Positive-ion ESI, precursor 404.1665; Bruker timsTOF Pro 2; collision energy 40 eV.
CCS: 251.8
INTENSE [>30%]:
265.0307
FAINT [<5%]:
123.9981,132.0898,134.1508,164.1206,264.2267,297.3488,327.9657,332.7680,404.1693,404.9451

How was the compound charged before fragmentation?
[M+Na]+
Formula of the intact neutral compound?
C18H22F3N5O
Substructures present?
urea; pyridine; pyrrolidine; trifluoromethyl
Please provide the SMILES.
O=C(NCc1nnc2ccc(C(F)(F)F)cn12)N1CCCC12CCCCC2
